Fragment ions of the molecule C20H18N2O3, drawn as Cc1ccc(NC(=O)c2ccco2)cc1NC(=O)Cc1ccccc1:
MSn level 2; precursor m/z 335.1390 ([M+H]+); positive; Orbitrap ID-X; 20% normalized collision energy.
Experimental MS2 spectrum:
#m/z, relative abundance
149.0712, 3
185.0708, 39
217.0972, 20
267.1129, 38
317.1294, 9
335.1393, 100
